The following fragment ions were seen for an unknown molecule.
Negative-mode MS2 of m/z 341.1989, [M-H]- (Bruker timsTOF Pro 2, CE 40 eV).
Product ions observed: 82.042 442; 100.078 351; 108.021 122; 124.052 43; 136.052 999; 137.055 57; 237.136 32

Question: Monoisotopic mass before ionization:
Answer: 342.2056
Question: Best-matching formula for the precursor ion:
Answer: C19H25N4O2-
Question: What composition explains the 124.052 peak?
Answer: C5H6N3O-
Question: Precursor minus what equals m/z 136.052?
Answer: C13H19NO
Question: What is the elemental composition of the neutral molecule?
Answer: C19H26N4O2
Question: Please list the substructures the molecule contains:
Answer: amide; benzene ring; pyrazole
Question: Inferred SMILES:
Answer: C(=O)(CCNC(=O)C(C)(C)C)Nc1ccnn1CCc1ccccc1
